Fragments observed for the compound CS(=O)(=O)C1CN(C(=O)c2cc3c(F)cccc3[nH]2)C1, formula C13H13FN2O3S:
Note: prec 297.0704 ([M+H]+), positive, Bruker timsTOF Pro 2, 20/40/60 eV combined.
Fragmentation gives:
107.030 | 48; 134.040 | 31; 136.043 | 2; 162.035 | 100; 297.071 | 6
CCS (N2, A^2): 167.2
